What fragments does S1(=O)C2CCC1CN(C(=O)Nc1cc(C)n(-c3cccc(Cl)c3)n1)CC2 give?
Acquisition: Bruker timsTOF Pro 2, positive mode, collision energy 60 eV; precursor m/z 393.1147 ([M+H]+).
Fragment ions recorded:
234.0431|100,191.0369|16,167.0375|15,165.0225|28,164.0264|32
156.0678|14,131.0719|36,130.0655|14
